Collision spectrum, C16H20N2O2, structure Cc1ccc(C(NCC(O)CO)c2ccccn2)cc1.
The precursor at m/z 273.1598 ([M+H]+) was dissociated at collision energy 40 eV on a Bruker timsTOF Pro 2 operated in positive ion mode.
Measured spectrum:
# +++ (over 30%)
182.0969	167.0735
# ++ (5 to 30%)
181.0893
